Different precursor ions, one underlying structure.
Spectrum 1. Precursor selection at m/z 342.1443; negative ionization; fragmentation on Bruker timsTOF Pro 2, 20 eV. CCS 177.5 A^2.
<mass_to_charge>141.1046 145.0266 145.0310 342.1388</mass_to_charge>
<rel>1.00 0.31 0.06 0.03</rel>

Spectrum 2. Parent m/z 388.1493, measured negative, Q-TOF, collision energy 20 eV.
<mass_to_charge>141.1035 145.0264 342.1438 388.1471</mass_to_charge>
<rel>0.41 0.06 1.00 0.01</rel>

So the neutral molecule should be 343.1516 from 342.1443 as [M-H]-; 343.1511 from 388.1493 as [M+HCOO]-.
FORMULA: C16H20F3N3O2
FRAGMENTS: from the [M+HCOO]- precursor, 342.1438 C16H19F3N3O2-; 145.0264 C7H4F3-; 141.1035 C7H13N2O-
SMILES: CC(=O)N1CCCN(C(=O)NCCc2cc(F)c(F)c(F)c2)CC1
